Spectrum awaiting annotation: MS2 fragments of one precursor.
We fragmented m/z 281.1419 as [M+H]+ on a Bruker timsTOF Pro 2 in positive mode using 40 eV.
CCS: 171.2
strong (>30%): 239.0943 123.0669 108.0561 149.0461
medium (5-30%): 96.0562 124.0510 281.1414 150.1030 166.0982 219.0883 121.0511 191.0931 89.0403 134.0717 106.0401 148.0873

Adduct [M+H]+ -> M = 281.1419 - 1.0073 = 280.1346 Da
Mass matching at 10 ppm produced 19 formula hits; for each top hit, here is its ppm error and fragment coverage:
C13H17FN4O2 +3.8 ppm, 100%
C13H20N4OS -4.1 ppm, 66%
C16H16N4O +7.9 ppm, 95%
m/z 219.0883 is explained by C13H17FN4O2 as C10H11N4O2+; no subformula of C16H16N4O matches it.
We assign C13H17FN4O2, which fits the MS/MS peaks best (+3.8 ppm; RDBE = 7).
Candidate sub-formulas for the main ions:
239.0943 C10H12FN4O2+, loss of propene (C3H6)
219.0883 C10H11N4O2+, loss of C3H7F
191.0931 C9H11N4O+, loss of C4H7FO
149.0461 C6H5N4O+, loss of C7H13FO
123.0669 C5H7N4+, loss of C8H11FO2
121.0511 C5H5N4+, loss of C8H13FO2
89.0403 C4H6FO+, loss of C9H12N4O
Matched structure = 5-(3-fluorooxolan-3-yl)-3-[1-methyl-3-(propan-2-yl)-1H-pyrazol-4-yl]-1,2,4-oxadiazole, C13H17FN4O2, CC(C)c1nn(C)cc1-c1noc(C2(F)CCOC2)n1
